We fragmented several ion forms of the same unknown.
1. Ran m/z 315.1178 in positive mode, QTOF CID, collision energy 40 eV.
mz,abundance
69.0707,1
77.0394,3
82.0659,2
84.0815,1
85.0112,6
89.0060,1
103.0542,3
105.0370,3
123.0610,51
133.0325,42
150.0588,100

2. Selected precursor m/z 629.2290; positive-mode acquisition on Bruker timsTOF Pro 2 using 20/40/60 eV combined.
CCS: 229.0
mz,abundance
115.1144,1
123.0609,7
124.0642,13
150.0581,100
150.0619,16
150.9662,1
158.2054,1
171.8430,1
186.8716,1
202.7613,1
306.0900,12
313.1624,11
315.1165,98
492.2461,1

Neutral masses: 314.1105 from 315.1178 as [M+H]+; 314.1109 from 629.2290 as [2M+H]+.
Which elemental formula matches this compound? C14H19FN2O3S. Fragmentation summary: from the [2M+H]+ precursor, 150.0581 C5H12NO2S+; 123.0609 C8H8F+. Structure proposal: S1(=O)(=O)CCCC1CNC(=O)NCc1ccc(C)c(F)c1.
